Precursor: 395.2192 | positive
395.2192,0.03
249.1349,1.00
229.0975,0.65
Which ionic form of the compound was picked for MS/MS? [M+H]+
Based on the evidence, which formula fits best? C21H26N6O2
Anyone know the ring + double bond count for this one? 12
Structure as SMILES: c1(C2=NN(C(=O)CCC(=O)N3CCCC(Cn4ccnn4)C3)CC2)ccccc1
Which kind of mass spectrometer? Orbitrap ID-X
CE: NCE 15%
